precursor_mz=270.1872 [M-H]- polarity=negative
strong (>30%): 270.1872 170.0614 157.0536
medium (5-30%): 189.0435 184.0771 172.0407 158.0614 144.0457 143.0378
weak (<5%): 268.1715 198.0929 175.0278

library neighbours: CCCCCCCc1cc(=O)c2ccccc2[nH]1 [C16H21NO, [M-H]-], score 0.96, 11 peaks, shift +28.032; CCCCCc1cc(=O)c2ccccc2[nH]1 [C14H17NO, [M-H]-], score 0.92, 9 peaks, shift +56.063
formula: C18H25NO
fragments: 184.0771 C12H10NO-, 170.0614 C11H8NO-, 158.0614 C10H8NO-, 157.0536 C10H7NO-, 144.0457 C9H6NO-, 143.0378 C9H5NO-
class: Organoheterocyclic compounds > Quinolines and derivatives
smiles: CCCCCCCCCc1cc(=O)c2ccccc2[nH]1
name: 2-Nonylquinolin-4(1h)-One
main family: Rutaceae
instrument: Orbitrap ID-X
collision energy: NCE 60%
